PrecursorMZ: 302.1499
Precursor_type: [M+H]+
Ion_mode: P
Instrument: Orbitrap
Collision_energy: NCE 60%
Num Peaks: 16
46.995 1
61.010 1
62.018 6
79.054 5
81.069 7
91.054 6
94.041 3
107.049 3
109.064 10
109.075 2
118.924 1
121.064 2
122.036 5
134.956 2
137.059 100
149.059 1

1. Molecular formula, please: C16H19N3O3
2. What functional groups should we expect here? amide, methoxy, secondary amine, benzene ring, pyridine
3. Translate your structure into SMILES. COc1cccc(CNCc2cccnc2)c1OCC(N)=O
